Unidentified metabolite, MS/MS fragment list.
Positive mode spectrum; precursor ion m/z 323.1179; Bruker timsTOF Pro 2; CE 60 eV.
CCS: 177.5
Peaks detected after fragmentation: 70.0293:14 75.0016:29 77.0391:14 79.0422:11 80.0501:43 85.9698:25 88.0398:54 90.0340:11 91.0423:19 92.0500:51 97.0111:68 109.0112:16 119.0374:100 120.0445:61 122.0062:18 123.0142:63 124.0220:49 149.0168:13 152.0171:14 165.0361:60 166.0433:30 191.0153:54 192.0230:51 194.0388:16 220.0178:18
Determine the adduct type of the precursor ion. [M+H]+. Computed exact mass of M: 322.1100. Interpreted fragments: 192.0230 C8H6N3OS+; 166.0433 C7H8N3S+; 92.0500 C6H6N+; 88.0398 C3H6NO2+; 80.0501 C5H6N+. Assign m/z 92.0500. C6H6N+. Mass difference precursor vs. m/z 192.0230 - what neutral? C6H13NO2. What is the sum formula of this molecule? C14H18N4O3S. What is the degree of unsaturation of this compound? 8. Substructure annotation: alcohol; urea; furan. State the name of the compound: 1-{5-[2-(furan-2-yl)ethenyl]-1,3,4-thiadiazol-2-yl}-3-(2-hydroxyethyl)-3-(propan-2-yl)urea. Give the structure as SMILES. C(O)CN(C(=O)Nc1nnc(C=Cc2ccco2)s1)C(C)C.
